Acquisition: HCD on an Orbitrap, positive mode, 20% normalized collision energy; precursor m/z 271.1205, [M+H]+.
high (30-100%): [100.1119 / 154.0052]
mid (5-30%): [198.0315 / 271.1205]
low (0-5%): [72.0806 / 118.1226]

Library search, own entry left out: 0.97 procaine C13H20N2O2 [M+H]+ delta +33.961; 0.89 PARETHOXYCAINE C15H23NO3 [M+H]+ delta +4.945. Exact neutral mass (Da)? 270.1135. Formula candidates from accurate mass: C13H19ClN2O2 (-1.0 ppm), C9H17F3N4S (+2.3 ppm), C11H23FO2S2 (+3.2 ppm), C9H20FN2O4P (-4.6 ppm); 11 CHNOPSFCl formulas within 5 ppm. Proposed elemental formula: C13H19ClN2O2. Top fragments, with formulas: 198.0315 C9H9ClNO2+, 154.0052 C7H5ClNO+, 100.1119 C6H14N+. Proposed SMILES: CCN(CC)CCOC(=O)c1ccc(N)cc1Cl. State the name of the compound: Chloroprocaine.
